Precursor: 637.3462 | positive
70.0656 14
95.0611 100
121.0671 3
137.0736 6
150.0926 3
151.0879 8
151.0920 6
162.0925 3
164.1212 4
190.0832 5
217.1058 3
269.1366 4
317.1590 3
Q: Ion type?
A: [2M+H]+
Q: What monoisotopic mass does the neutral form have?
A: 318.1692
Q: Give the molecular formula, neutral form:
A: C16H22N4O3
Q: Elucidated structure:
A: COCc1ccc(C2CCCN2C(=O)NCc2cnn(C)c2)o1
Q: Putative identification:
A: 2-[5-(methoxymethyl)furan-2-yl]-N-[(1-methyl-1H-pyrazol-4-yl)methyl]pyrrolidine-1-carboxamide
Q: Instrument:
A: Bruker timsTOF Pro 2
Q: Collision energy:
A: 60 eV
Q: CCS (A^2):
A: 242.9
